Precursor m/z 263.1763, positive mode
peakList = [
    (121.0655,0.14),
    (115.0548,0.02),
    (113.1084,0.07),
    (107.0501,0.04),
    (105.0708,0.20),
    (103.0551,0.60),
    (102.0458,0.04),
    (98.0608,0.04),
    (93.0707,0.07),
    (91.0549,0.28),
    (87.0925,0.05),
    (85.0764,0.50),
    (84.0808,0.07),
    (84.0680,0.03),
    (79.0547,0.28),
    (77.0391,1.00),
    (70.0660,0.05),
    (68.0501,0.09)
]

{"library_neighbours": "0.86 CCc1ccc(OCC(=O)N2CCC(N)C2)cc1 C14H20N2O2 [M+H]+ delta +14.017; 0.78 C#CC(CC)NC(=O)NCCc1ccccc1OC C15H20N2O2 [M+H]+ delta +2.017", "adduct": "[M+H]+", "candidate_formulas": "C12H23FN2O3 (-0.9 ppm), C15H22N2O2 (+3.4 ppm), C10H23ClN6 (+6.7 ppm); 8 CHNOPSFCl formulas within 10 ppm", "formula": "C15H22N2O2", "fragments": "103.0551 C8H7+, 85.0764 C4H9N2+, 77.0391 C6H5+", "smiles": "CCc1ccccc1OC(C)C(=O)N1CCNCC1", "instrument": "Bruker timsTOF Pro 2", "collision_energy": "60 eV", "ccs": "162.2"}
